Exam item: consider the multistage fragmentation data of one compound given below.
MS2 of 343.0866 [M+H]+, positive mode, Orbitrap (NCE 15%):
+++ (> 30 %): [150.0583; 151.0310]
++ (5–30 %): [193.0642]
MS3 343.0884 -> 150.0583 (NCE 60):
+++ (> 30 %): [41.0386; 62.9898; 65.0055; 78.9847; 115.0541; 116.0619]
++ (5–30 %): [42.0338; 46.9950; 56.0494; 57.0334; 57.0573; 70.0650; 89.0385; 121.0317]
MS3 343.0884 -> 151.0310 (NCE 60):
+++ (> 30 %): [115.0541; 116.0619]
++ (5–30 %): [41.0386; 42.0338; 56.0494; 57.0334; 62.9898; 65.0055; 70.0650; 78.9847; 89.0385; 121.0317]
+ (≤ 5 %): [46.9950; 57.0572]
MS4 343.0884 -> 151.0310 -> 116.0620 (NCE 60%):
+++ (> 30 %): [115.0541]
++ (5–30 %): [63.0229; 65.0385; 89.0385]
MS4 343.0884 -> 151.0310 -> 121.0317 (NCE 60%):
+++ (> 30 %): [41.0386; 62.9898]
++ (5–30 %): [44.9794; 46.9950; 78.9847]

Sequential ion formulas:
C15H20ClN2O3S+ -(C10H8ClNO)-> C5H12NO2S+
C15H20ClN2O3S+ -(C6H12N2O3S)-> C9H8Cl+ -(Cl)-> C9H8+
Question: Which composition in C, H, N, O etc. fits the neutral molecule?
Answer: C15H19ClN2O3S
Question: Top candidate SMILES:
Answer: O=C(NC1CCc2c(Cl)cccc21)N1CCCS(=O)(=O)CC1
